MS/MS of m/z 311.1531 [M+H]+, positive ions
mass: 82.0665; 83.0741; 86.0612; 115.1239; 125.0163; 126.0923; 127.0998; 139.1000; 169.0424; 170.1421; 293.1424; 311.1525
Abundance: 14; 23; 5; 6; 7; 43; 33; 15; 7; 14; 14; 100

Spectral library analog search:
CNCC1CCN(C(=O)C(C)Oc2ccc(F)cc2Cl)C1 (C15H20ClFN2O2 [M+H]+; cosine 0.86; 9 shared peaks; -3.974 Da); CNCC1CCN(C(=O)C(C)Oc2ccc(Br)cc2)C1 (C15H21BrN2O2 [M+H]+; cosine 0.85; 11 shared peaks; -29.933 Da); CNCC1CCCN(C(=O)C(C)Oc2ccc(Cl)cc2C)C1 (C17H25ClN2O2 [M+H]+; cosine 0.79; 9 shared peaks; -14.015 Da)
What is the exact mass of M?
310.1448
Which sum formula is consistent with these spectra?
C16H23ClN2O2
Parent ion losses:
H2O (water) to 293.1424
What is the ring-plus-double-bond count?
6
Name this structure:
2-(4-chloro-2-methylphenoxy)-1-{3-[(methylamino)methyl]pyrrolidin-1-yl}propan-1-one
Elucidated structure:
C1CN(C(=O)C(C)Oc2ccc(Cl)cc2C)CC1CNC
MS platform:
Bruker timsTOF Pro 2
CE:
20/40/60 eV combined
Collision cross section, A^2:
166.4
